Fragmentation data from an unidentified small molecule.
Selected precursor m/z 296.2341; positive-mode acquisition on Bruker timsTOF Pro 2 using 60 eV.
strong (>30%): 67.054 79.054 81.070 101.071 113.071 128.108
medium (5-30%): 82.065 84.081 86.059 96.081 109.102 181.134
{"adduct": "[M+H]+", "formula": "C16H29N3O2", "smiles": "CC(CN1CCOCC1)NC(=O)N1CCCC1C1CCC1"}
